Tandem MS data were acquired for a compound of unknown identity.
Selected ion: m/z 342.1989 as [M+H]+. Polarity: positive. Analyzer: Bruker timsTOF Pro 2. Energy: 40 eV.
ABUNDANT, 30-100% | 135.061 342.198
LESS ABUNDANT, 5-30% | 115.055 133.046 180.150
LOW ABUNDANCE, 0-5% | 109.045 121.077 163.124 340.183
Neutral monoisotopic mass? 341.1903
PRECURSOR_FORMULA: C20H25FN3O+
Product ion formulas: 135.061 C9H8F+; 133.046 C9H6F+; 109.045 C7H6F+
Calculated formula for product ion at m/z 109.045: C7H6F+
What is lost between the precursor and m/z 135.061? C11H17N3O
Class-specific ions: 109.045 = fluorobenzyl
From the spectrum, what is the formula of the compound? C20H24FN3O
Ring/double-bond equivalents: 10
Groups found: amide, benzene ring, piperidine, imidazole, aryl fluoride
Structure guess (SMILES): Cn1ccnc1CC1CCCN(C(=O)C2(c3ccc(F)cc3)CC2)C1
